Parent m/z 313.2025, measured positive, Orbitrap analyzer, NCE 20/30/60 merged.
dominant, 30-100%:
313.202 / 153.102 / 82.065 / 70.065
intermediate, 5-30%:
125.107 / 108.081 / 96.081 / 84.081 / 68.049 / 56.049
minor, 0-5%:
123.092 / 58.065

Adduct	[M+H]+
Neutral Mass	312.1950
Precursor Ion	C18H25N4O+
Fragments	153.102 C8H13N2O+, 125.107 C7H13N2+, 96.081 C6H10N+, 82.065 C5H8N+, 70.065 C4H8N+
Diagnostic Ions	84.081 = tetrahydropyridinium (piperidine type)
Formula	C18H24N4O
Rdbe	9
Groups	lactam; tertiary amine; benzene ring; imidazole
Smiles	CC(C)c1nc2ccccc2n1C1CN(C2CCCNC2=O)C1
